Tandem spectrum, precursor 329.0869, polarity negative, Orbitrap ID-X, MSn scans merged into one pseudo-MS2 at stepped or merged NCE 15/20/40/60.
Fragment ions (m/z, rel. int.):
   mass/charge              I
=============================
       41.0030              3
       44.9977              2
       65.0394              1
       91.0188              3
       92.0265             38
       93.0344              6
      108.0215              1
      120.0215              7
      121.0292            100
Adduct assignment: [M+HCOO]-. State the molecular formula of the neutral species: C13H16O7. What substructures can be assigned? aldehyde, alcohol, glycoside, benzene ring. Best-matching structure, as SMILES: O=Cc1ccc(OC2OC(CO)C(O)C(O)C2O)cc1. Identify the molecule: Helicide.
